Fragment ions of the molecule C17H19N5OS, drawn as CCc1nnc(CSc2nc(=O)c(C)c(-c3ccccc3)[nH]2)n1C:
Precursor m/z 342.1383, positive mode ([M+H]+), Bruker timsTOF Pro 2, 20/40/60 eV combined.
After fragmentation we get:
Abundant, above 30% of base peak | 124.088 342.139
Less abundant, 5-30% | 70.065 112.088 156.060 308.151 309.158
Low abundance, below 5% | 187.087 231.058
Ion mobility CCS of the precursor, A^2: 180.0
